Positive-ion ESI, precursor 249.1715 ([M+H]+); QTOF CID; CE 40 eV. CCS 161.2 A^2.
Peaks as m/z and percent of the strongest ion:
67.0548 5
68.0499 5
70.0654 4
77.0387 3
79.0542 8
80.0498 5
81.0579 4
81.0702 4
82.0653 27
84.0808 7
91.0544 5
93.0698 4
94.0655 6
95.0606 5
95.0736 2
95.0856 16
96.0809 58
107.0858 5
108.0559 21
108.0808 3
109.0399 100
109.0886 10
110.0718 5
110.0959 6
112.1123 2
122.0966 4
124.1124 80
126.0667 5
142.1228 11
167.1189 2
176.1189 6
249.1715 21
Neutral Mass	248.1637
Precursor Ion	C13H21N4O+
Fragments	124.1124 C8H14N+, 109.0399 C5H5N2O+, 108.0559 C5H6N3+, 96.0809 C6H10N+, 82.0653 C5H8N+
Diagnostic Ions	84.0808 = tetrahydropyridinium (piperidine type)
Formula	C13H20N4O
Rdbe	6
Groups	amide, tertiary amine, piperidine, pyrazole
Smiles	Cn1ccc(C(=O)NC2(C)CN3CCC2CC3)n1
Name	1-methyl-N-{3-methyl-1-azabicyclo[2.2.2]octan-3-yl}-1H-pyrazole-3-carboxamide
